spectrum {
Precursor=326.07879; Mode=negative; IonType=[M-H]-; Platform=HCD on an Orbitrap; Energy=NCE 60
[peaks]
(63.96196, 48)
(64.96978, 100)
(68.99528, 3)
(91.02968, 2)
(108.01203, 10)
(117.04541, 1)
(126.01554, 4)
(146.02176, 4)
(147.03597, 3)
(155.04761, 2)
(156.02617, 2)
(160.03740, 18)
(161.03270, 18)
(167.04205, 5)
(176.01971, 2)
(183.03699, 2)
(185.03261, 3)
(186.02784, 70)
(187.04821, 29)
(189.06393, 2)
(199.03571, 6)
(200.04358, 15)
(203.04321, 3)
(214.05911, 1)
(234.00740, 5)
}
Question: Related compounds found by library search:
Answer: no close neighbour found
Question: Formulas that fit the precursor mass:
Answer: C8H15ClFN7O4 (+0.8 ppm), C11H16F3N3O3S (-1.2 ppm), C19H18ClNS (+3.7 ppm); 34 CHNOPSFCl formulas within 5 ppm
Question: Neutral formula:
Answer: C11H16F3N3O3S
Question: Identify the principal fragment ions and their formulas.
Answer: 187.04821 C8H6F3N2-, 64.96978 HO2S-, 63.96196 O2S-
Question: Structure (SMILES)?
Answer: FC(F)(F)c1ccc(S(=O)(=O)NCC)c(NCCOC)n1
